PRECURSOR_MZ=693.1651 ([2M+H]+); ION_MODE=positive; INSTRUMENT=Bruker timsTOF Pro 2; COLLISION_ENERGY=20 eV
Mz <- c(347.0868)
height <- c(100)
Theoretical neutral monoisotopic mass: 346.0787
Best-fit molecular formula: C17H15FN2O3S
Ion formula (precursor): C34H31F2N4O6S2+
